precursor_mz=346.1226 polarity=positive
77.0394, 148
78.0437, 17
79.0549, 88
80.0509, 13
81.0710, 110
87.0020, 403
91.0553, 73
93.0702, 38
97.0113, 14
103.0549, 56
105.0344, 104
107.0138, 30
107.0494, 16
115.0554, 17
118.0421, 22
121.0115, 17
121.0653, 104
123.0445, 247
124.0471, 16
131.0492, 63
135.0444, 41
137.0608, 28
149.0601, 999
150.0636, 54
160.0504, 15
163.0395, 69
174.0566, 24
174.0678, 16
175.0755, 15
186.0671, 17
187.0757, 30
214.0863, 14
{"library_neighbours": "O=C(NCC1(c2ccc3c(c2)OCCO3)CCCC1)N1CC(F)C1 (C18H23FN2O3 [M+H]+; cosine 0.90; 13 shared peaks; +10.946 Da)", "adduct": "[M+H]+", "neutral_mass": "345.1147", "formula": "C17H19N3O3S", "precursor_ion": "C17H20N3O3S+", "diagnostic_ions": "77.0394 = phenyl", "smiles": "O=C(NCC1(c2ccc3c(c2)OCCO3)CCCC1)c1cnns1", "instrument": "Bruker timsTOF Pro 2", "collision_energy": "60 eV", "ccs": "180.1"}
